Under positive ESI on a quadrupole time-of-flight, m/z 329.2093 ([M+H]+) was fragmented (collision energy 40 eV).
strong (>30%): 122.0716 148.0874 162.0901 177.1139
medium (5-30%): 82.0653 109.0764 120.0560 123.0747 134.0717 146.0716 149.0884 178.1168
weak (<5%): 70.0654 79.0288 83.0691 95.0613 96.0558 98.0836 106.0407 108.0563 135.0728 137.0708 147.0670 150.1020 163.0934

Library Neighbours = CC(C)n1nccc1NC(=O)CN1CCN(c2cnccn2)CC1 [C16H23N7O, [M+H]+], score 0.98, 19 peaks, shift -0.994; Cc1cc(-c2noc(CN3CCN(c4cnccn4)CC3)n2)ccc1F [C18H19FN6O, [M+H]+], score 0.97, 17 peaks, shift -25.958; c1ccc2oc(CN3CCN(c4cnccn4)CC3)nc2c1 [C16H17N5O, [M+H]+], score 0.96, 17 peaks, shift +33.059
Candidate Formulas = C9H26ClFN10 (+1.8 ppm), C17H24N6O (+2.6 ppm), C9H28N8O3S (+4.6 ppm); 25 CHNOPSFCl formulas within 10 ppm
Formula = C17H24N6O
Fragments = 177.1139 C9H13N4+; 148.0874 C8H10N3+; 122.0716 C6H8N3+; 109.0764 C6H9N2+; 82.0653 C5H8N+
Smiles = Cn1nccc1C1OCCC1CN1CCN(c2cnccn2)CC1
Name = 2-(4-{[(2R,3S)-2-(1-methyl-1H-pyrazol-5-yl)oxolan-3-yl]methyl}piperazin-1-yl)pyrazine
